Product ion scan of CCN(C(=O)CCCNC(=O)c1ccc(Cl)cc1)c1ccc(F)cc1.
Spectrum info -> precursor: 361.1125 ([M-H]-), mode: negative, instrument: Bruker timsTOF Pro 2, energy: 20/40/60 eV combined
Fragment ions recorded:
BIG PEAKS (over 30%): 138.0724 / 222.0326 | MID-SIZE PEAKS (5 to 30%): 95.0326 / 110.0408 / 110.9997 / 136.0571 / 194.0372 | SMALL PEAKS (up to 5%): 178.0420
